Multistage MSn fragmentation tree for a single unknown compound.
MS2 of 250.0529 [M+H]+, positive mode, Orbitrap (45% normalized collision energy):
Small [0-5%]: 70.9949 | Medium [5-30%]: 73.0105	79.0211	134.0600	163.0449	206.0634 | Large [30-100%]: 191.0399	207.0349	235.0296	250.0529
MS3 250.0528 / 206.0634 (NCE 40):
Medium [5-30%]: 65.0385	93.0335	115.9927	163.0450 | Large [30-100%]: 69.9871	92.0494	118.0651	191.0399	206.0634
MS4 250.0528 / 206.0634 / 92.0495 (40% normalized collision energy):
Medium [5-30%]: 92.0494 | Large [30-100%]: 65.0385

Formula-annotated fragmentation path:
C12H12NO3S+, minus CO2 gives C11H12NOS+
{"formula": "C12H11NO3S", "smiles": "COc1ccc(-c2nc(C)c(C(=O)O)s2)cc1"}
